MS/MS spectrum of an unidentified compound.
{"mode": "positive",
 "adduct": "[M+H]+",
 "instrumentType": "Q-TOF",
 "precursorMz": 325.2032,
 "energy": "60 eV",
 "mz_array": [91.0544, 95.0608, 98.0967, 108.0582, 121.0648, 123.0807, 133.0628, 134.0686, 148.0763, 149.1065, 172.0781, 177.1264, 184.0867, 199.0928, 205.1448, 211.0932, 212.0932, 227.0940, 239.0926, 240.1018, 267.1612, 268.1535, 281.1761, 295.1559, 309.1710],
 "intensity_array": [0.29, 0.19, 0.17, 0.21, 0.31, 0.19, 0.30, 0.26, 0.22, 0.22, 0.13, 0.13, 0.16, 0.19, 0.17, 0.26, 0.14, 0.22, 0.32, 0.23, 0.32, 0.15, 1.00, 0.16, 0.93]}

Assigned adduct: [M+H]+. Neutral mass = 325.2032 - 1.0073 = 324.1959 Da.
Searched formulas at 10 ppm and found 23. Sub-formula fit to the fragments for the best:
C17H29N2O2P -2.3 ppm, 78%
C19H24N4O +2.8 ppm, 86%
C18H29ClN2O -2.8 ppm, 81%
Most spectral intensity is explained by C19H24N4O; it sits at +2.8 ppm with RDBE 10.
Annotated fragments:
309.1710 C18H21N4O+, loss of CH4
281.1761 C17H21N4+, loss of C2H4O
267.1612 C16H19N4+, loss of C3H6O
240.1018 C13H12N4O+, loss of C6H13
239.0926 C13H11N4O+, loss of C6H14
121.0648 C8H9O+, loss of C11H16N4; methoxybenzyl
91.0544 C7H7+, loss of C12H18N4O; benzyl/tropylium
All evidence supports C19H24N4O with the connectivity COc1ccc2c(c1)CN(c1cc(N3CCCC(C)C3)ncn1)C2.
